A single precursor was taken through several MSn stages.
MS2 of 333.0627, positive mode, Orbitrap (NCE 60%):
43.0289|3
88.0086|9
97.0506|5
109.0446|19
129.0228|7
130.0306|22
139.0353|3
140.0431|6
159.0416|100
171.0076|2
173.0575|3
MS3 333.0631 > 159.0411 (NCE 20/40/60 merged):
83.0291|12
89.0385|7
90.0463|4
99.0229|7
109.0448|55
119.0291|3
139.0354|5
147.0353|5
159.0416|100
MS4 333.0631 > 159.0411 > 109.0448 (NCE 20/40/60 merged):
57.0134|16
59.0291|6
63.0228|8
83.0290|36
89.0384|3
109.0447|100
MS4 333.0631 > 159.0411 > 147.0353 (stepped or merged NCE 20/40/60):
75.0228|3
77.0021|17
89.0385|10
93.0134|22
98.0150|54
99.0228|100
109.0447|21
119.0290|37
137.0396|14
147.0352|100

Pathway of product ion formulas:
C12H12F3N4O2S+ -(C4H6N4O2S)-> C8H6F3+ -(CF2)-> C7H6F+
{"adduct": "[M+H]+", "formula": "C12H11F3N4O2S", "smiles": "COC(=O)Nc1nc(SCc2cccc(C(F)(F)F)c2)n[nH]1"}
